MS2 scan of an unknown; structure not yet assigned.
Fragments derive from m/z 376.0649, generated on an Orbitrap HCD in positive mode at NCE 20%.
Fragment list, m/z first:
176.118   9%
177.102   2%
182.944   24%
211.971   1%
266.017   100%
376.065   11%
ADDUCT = [M+H]+
FORMULA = C17H18BrN3O2
GROUPS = amide, benzene ring, pyrrolidine, aryl bromide
NAME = 3-{[1-(3-bromobenzoyl)pyrrolidin-3-yl]methoxy}-6-methylpyridazine
SMILES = Cc1ccc(OCC2CCN(C(=O)c3cccc(Br)c3)C2)nn1
